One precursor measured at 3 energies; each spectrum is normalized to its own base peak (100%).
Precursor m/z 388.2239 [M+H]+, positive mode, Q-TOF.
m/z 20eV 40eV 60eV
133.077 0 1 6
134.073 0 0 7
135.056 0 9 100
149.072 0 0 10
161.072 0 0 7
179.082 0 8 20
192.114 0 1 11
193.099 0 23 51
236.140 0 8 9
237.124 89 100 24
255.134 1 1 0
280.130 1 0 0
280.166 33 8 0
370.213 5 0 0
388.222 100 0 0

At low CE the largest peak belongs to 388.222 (C21H30N3O4+); by high CE, 135.056 (C7H7N2O+) is largest.
{"fragments": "280.166 C14H22N3O3+; 237.124 C12H17N2O3+; 193.099 C10H13N2O2+; 192.114 C10H14N3O+; 179.082 C9H11N2O2+; 149.072 C8H9N2O+; 135.056 C7H7N2O+", "formula": "C21H29N3O4", "smiles": "C1(C)OC(C)Cc2c(C(=O)NCCOc3ccccc3C)nn(CCOC)c21"}
